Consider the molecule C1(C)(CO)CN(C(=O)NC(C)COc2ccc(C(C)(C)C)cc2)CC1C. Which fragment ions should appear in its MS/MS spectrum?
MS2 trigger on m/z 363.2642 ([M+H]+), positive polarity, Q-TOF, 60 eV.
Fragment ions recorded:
high (>30%): m/z 67.0543 [C5H7+], 83.0857 [C6H11+], 93.0704 [C7H9+], 95.0861 [C7H11+], 96.0449 [C5H6NO+], 213.1600 [C11H21N2O2+]
mid (5-30%): m/z 69.0703 [C5H9+], 77.0388 [C6H5+], 79.0544 [C6H7+], 81.0700 [C6H9+], 82.0654 [C5H8N+], 91.0547 [C7H7+], 94.0677, 95.0731 [C6H9N+], 110.0603 [C6H8NO+], 110.0970 [C7H12N+], 112.1125 [C7H14N+], 126.0915 [C7H12NO+], 130.1233 [C7H16NO+]
